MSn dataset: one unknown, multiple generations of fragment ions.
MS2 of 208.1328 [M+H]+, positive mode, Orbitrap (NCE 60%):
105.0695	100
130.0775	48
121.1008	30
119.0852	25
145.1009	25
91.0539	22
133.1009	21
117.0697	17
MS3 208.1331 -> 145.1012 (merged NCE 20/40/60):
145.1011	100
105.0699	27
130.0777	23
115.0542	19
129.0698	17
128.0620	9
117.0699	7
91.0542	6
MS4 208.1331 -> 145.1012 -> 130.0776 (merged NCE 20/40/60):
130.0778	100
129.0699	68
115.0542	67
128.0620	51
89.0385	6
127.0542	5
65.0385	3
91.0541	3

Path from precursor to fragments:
C12H18NO2+ -(CH5NO2)-> C11H13+ -(CH3)-> C10H10+
Formula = C12H17NO2
Class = Organic acids and derivatives > Carboxylic acids and derivatives
Smiles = Cc1cc(C)c(CC(N)C(=O)O)c(C)c1
Name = 2-Amino-3-(2,4,6-trimethylphenyl)propanoic acid
